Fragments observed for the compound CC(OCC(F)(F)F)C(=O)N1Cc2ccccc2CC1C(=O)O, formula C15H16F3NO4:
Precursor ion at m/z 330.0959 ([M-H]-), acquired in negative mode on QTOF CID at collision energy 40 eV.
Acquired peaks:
mz, height, Ion
68.9955, 13, CF3-
79.0001, 100, C2HF2O-
130.0663, 38, C9H8N-
170.0615, 19, C11H8NO-
174.0917, 17, C11H12NO-
184.0768, 14, C12H10NO-
186.0925, 26, C12H12NO-
190.0673, 17, 
CCS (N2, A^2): 172.7
